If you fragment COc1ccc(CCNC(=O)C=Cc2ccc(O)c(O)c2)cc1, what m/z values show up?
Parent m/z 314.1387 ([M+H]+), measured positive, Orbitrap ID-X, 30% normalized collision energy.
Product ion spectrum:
S, above 30% of base peak: 135.080 [C9H11O+], 163.039 [C9H7O3+]
W, below 5%: 145.028 [C9H5O2+]
